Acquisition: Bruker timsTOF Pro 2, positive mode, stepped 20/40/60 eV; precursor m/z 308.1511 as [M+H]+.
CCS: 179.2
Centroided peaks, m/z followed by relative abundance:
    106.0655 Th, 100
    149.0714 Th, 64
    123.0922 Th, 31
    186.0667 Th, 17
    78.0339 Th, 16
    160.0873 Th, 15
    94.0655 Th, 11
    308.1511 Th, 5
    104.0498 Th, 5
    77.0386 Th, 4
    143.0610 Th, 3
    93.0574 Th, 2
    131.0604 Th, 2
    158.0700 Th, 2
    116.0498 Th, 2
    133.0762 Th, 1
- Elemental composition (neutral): C17H17N5O
- Predicted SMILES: O=C(NCCc1ccccn1)Nc1cnn(-c2ccccc2)c1
- Identify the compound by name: 3-(1-phenyl-1H-pyrazol-4-yl)-1-[2-(pyridin-2-yl)ethyl]urea
